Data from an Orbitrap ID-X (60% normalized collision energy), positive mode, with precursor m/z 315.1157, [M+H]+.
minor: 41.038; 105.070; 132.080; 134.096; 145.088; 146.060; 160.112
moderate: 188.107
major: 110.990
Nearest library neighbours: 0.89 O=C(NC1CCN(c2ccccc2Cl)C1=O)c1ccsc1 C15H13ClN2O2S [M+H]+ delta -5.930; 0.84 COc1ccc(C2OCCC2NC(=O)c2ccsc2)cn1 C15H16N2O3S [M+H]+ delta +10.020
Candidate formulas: C17H18N2O2S (-1.5 ppm), C9H20ClFN6OS (-2.4 ppm), C10H15FN8OS (+3.4 ppm), C13H21ClF2O4 (-3.9 ppm); 25 CHNOPSFCl formulas within 5 ppm
Elemental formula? C17H18N2O2S
Which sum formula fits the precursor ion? C17H19N2O2S+
What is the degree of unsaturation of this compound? 10
Resolved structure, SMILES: Cc1cc(C)cc(N2CCC(NC(=O)c3cccs3)C2=O)c1
